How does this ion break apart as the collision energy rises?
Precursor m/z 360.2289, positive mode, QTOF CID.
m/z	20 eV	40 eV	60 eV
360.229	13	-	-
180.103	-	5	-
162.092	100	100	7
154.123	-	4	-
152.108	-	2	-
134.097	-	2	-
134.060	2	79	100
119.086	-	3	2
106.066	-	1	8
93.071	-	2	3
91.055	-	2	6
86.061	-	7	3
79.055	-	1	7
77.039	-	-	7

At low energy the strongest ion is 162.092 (C10H12NO+), but at high energy 134.060 (C8H8NO+) outgrows it.
adduct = [M+H]+
fragments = 162.092 C10H12NO+, 134.060 C8H8NO+
formula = C20H29N3O3
smiles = Cn1ccc(C(=O)N2CCC(C3CCC(C(N)=O)O3)CC2)c1C1CCC1
